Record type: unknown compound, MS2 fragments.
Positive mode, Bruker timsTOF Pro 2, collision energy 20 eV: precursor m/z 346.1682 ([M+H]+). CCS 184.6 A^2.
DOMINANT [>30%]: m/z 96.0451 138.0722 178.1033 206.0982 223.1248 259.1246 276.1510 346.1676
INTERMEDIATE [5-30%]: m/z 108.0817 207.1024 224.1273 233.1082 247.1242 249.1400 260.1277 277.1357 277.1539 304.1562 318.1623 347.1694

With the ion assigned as [M+H]+, the free molecule has mass 346.1682 - 1.0073 = 345.1609.
10 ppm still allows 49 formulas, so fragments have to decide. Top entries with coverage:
C17H20FN5O2 +2.4 ppm, 89%
C12H21ClFN9 +4.9 ppm, 77%
C12H23N7O3S +7.6 ppm, 79%
On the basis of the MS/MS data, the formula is C17H20FN5O2 (+2.4 ppm; 10 rings and double bonds).
Fragment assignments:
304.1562 C15H19FN5O+, loss of ketene (C2H2O)
206.0982 C12H13FNO+, loss of C5H8N4O
178.1033 C11H13FN+, loss of C6H8N4O2
138.0722 C8H9FN+, loss of C9H12N4O2
Cleaved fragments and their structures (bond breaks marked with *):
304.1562 *NCc1cn(C2CCCN(c3ccc(F)cc3C)C2=O)nn1
206.0982 *C1CCCN(c2ccc(F)cc2C)C1=O
138.0722 *CN(*)c1ccc(F)cc1C
Structure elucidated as CC(=O)NCc1cn(C2CCCN(c3ccc(F)cc3C)C2=O)nn1; its formula is C17H20FN5O2.
